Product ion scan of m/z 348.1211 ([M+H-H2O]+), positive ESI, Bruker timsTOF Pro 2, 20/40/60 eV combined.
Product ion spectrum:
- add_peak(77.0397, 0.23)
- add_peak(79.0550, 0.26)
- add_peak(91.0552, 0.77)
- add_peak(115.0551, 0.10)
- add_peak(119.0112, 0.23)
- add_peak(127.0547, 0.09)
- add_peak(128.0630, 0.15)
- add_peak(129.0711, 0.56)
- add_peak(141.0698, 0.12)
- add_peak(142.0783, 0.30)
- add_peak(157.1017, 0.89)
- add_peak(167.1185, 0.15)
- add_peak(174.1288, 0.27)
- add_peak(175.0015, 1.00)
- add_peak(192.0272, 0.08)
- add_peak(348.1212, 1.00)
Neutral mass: 365.1239. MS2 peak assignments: 175.0015 C7H2F3O2+, 157.1017 C12H13+, 141.0698 C11H9+, 127.0547 C10H7+, 119.0112 C5H2F3+. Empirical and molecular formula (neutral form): C19H18F3NO3. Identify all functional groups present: amide; phenol; alcohol; benzene ring; aryl fluoride. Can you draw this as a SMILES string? O=C(NCC1(O)C2C3CC4C5C3CC2C5C41)c1cc(F)c(F)c(O)c1F. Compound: 2,4,5-trifluoro-3-hydroxy-N-({8-hydroxypentacyclo[5.4.0.0^{2,6}.0^{3,10}.0^{5,9}]undecan-8-yl}methyl)benzamide.
